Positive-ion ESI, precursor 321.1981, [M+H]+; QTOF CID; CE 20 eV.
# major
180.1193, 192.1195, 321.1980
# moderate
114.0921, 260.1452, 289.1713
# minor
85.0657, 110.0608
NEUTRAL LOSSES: CH4O (methanol) to 289.1713
FORMULA: C18H25FN2O2
SMILES: COC1(C(=O)N2CCC(Cc3ccc(F)cc3)C2)CCNCC1
